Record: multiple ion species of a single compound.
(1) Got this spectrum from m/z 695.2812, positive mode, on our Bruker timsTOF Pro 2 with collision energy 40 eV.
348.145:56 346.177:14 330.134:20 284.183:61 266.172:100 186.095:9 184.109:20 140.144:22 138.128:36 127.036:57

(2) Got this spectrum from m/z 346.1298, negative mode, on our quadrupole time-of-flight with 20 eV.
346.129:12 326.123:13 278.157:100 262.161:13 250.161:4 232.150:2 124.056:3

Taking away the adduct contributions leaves 347.1370 from 695.2812 as [2M+H]+; 347.1371 from 346.1298 as [M-H]-.
Top-ranked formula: C16H23F2NO3S
Q: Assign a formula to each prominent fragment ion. from the [M-H]- precursor, 326.123 C16H21FNO3S-
Write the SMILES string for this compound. O=S(=O)(Cc1c(F)cccc1F)NCC1(CCO)CCCCC1
